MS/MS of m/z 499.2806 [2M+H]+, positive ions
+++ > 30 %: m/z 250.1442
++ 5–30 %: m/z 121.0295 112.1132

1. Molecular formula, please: C14H19NO3
2. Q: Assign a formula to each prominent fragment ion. 250.1442 C14H20NO3+, 121.0295 C7H5O2+, 112.1132 C7H14N+
3. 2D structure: OCC1C(C)CCCN1C(=O)c1cccc(O)c1
4. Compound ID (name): 3-[2-(hydroxymethyl)-3-methylpiperidine-1-carbonyl]phenol
5. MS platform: Bruker timsTOF Pro 2
6. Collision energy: 40 eV
7. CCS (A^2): 220.5
